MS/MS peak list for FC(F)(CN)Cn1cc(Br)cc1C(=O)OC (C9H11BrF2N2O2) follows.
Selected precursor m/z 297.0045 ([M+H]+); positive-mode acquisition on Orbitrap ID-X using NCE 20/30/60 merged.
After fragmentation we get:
67.0416 2
80.0494 9 C5H6N+
81.0572 6 C5H7N+
94.0462 2 C3H6F2N+
131.0541 25
141.0385 4 C7H5F2N+
157.0572 10 C7H7F2N2+
157.9600 4 C5H5BrN+
158.0650 18 C7H8F2N2+
171.9393 3 C5H3BrNO+
185.0521 10 C8H7F2N2O+
186.0600 17 C8H8F2N2O+
217.0783 26 C9H11F2N2O2+
219.9569 30 C7H5BrF2N+
236.9834 2 C7H8BrF2N2+
264.9781 100 C8H8BrF2N2O+
297.0044 11 C9H12BrF2N2O2+
